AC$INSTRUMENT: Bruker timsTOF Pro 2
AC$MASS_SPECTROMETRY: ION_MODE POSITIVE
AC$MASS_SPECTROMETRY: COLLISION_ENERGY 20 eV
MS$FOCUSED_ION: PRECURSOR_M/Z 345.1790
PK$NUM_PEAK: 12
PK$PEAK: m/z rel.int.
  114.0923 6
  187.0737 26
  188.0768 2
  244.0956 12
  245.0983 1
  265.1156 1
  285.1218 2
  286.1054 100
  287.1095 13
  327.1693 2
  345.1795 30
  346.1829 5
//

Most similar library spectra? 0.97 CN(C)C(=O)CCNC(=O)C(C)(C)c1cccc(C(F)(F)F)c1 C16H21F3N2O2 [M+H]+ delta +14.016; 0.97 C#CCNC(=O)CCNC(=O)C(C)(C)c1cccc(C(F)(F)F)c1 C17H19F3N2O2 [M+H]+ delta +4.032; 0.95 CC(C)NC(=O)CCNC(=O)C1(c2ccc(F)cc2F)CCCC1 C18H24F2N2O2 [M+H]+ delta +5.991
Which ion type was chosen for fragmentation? [M+H]+
Molecular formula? C17H23F3N2O2
Q: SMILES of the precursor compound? CC(C)NC(=O)CCNC(=O)C(C)(C)c1cccc(C(F)(F)F)c1
